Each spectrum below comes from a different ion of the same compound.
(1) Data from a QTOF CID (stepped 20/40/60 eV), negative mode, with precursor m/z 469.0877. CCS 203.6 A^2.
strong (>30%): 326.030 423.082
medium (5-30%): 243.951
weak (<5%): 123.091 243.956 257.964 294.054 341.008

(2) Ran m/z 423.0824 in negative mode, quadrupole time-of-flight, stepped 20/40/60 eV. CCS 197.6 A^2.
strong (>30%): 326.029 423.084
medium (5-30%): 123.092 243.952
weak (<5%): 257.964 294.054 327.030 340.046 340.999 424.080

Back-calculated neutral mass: 424.0895 from 469.0877 as [M+HCOO]-; 424.0897 from 423.0824 as [M-H]-.
formula	C19H22Cl2N4OS
fragments	from the [M-H]- precursor, 326.029 C14H14Cl2N3S-; 243.952 C8H4Cl2N3S-
smiles	O=C(CSc1nnc(-c2ccc(Cl)cc2Cl)n1C1CCCCC1)NC1CC1
